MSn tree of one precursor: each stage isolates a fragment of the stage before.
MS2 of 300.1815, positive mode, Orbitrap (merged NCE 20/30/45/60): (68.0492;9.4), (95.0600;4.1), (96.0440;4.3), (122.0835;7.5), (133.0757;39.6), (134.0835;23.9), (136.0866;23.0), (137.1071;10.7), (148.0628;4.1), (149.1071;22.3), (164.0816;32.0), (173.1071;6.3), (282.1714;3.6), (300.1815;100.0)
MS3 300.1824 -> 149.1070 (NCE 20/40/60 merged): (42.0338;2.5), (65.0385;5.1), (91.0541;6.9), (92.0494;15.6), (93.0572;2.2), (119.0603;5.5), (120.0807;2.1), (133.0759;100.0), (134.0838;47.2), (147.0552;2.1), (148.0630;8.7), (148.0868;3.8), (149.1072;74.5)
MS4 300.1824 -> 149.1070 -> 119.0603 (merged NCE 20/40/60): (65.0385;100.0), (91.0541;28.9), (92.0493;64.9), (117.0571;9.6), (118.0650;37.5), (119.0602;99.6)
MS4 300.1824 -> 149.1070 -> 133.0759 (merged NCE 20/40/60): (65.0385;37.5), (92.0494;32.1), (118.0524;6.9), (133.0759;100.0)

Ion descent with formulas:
C16H22N5O+ -(C7H9N3O)-> C9H13N2+ -(C2H6)-> C7H7N2+
C16H22N5O+ -(C7H9N3O)-> C9H13N2+ -(CH4)-> C8H9N2+
1. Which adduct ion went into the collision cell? [M+H]+
2. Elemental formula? C16H21N5O
3. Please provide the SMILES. n1c(C)nc2n1CC(C(=O)Nc1ccccc1N(C)C)CC2
